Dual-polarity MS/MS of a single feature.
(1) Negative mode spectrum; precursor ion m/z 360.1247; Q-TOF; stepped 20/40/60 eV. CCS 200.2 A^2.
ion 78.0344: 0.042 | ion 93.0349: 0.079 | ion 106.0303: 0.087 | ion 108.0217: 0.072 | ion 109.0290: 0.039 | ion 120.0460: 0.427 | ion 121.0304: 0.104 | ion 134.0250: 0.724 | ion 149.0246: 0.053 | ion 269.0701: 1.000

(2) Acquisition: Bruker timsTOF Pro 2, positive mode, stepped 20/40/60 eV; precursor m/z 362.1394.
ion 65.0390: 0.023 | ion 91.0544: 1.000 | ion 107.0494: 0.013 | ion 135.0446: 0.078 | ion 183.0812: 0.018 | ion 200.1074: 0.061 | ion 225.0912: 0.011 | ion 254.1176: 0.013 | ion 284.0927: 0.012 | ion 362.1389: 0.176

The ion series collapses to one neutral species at 361.1320 from 360.1247 as [M-H]-, 361.1321 from 362.1394 as [M+H]+.
{"formula": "C22H19NO4", "fragments": "from the [M+H]+ precursor, 200.1074 C13H14NO+, 135.0446 C8H7O2+, 91.0544 C7H7+", "smiles": "O=C(Nc1ccc(OCc2ccccc2)cc1)C1COc2ccccc2O1"}
